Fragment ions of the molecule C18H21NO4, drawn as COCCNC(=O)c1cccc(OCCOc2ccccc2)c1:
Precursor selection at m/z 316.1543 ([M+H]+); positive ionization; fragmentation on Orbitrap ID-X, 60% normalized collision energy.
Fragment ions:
M/Z,RA
241.0860,21
177.0699,6
170.0727,40
169.0649,12
163.0627,12
152.0619,9
141.0698,44
135.0678,12
121.0647,16
121.0283,100
120.0569,10
115.0542,11
111.0440,36
93.0698,13
91.0541,15
65.0385,12
